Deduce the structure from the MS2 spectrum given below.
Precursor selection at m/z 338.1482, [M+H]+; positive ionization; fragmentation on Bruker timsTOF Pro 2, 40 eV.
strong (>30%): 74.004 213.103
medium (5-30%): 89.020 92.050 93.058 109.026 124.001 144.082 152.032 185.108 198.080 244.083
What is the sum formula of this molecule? C17H18F3N3O. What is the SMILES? Cc1cc(C(=O)N2CCC2C(F)(F)F)c(C)n1Cc1ccncc1.
